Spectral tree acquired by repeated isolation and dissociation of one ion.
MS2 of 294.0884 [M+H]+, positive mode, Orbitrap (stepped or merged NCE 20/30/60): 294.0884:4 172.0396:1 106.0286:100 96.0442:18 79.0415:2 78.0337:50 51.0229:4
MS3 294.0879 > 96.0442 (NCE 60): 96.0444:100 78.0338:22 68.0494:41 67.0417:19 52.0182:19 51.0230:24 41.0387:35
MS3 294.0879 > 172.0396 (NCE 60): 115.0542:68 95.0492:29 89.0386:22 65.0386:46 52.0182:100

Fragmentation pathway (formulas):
C16H12N3O3+ -(C6H6N2O)-> C10H6NO2+
1. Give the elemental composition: C16H11N3O3
2. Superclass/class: Organoheterocyclic compounds > Benzopyrans > 1-benzopyrans
3. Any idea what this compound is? STAT5 Inhibitor
4. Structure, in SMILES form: O=C(NN=Cc1coc2ccccc2c1=O)c1cccnc1
